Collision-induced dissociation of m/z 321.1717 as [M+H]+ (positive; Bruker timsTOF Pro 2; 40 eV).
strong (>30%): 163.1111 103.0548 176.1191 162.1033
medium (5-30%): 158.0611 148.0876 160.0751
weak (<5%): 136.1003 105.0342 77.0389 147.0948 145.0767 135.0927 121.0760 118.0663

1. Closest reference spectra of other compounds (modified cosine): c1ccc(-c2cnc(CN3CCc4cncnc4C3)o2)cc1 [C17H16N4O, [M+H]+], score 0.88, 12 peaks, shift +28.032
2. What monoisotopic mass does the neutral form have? 320.1637
3. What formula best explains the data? C19H20N4O
4. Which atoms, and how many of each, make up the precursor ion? C19H21N4O+
5. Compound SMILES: CCc1ncc2c(n1)CN(Cc1ncc(-c3ccccc3)o1)CC2
